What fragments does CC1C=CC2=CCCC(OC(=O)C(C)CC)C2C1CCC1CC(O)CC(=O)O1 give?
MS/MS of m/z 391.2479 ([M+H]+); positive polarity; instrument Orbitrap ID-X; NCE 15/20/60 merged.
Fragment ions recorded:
mz  Int.  assignment
79.0543  187  C6H7+
105.0700  119  C8H9+
129.0700  128  C10H9+
131.0857  162  C10H11+
143.0704  144  C7H11O3+
143.0857  440  C11H11+
144.0936  169  C11H12+
145.1014  163  C11H13+
155.0857  165  C12H11+
157.1014  225  C12H13+
159.1170  704  C12H15+
169.1015  208  C13H13+
183.1173  156  C14H15+
185.1328  1000  C14H17+
211.1485  433  C16H19+
225.1643  152  C17H21+
229.1592  723  C16H21O+
235.1486  137  C18H19+
253.1590  246  C18H21O+
271.1697  299  C18H23O2+
